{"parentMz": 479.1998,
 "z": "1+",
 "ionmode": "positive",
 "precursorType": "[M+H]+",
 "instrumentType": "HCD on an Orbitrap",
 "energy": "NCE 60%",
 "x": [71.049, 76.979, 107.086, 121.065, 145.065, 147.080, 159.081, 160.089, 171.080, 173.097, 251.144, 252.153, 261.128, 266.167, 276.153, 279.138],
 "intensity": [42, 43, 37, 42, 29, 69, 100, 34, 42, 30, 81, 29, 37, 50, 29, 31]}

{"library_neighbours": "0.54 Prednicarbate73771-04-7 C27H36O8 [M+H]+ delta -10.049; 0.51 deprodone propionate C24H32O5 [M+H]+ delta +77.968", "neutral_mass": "478.1922", "formula": "C26H32ClFO5", "fragments": "251.144 C15H20FO2+, 159.081 C11H11O+, 147.080 C10H11O+", "groups": "ester; ketone; steroid-type tetracycle", "smiles": "CCCC(=O)OC1(C(=O)CCl)C(C)CC2C3CCC4=CC(=O)C=CC4(C)C3(F)C(=O)CC21C", "name": "clobetasone butyrate"}
